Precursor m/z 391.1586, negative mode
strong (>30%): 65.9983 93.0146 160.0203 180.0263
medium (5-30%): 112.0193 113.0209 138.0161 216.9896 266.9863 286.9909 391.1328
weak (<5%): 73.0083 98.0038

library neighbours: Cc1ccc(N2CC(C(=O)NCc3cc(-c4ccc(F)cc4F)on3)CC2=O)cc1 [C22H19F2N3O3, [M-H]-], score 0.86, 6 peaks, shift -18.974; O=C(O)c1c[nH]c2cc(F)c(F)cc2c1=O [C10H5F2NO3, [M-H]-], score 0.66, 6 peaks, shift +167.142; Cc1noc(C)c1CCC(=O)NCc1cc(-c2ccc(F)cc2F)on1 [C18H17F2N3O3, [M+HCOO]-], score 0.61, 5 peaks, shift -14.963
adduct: [M-H]-
formula: C19H22F2N4O3
fragments: 180.0263 C9H4F2NO-, 160.0203 C9H3FNO-, 65.9983 C3NO-
groups: amide, urea, benzene ring, piperazine, aryl fluoride
smiles: CC(C)C(=O)N1CCN(C(=O)NCc2cc(-c3ccc(F)cc3F)on2)CC1
instrument: Orbitrap ID-X, MSn scans merged into one pseudo-MS2
collision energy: NCE 20/30/40/60 merged
